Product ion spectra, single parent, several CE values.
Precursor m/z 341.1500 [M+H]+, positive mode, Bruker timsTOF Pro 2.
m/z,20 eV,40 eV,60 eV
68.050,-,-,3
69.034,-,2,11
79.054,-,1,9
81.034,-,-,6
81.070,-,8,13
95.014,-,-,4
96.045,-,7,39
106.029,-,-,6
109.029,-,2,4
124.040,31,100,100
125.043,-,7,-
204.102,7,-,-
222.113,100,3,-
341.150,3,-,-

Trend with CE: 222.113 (C12H16NO3+) dominant early, 124.040 (C6H6NO2+) dominant late.
Q: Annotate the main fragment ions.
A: 222.113 C12H16NO3+; 124.040 C6H6NO2+; 96.045 C5H6NO+; 81.070 C6H9+; 69.034 C4H5O+
Q: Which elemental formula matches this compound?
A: C19H20N2O4
Q: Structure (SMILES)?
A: N#Cc1cccc(OCc2ccoc2C(=O)NC2CCC(O)CC2)c1
